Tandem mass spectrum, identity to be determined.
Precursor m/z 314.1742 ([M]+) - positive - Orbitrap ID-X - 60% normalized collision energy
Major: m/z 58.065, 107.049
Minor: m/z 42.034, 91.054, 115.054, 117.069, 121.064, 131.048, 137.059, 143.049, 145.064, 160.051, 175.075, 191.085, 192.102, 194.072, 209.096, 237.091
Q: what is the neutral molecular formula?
C19H24NO3+
Putative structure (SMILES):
COc1cc2c(cc1O)CC[N+](C)(C)C2Cc1ccc(O)cc1
Identified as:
Lotusine
